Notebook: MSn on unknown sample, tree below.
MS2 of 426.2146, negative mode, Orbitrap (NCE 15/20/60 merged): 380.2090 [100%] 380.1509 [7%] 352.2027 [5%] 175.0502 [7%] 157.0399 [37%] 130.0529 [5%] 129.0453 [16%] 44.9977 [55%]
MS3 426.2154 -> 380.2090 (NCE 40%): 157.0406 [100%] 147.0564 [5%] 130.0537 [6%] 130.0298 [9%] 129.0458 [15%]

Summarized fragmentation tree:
C22H28N5O4- -(CH2O2)-> C21H26N5O2-
1. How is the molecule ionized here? [M+HCOO]-
2. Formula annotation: C21H27N5O2
3. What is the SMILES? CC1(C)CN(C(=O)Cc2ccc(-n3cnnn3)cc2)CC2(CC3CCC2C3)O1
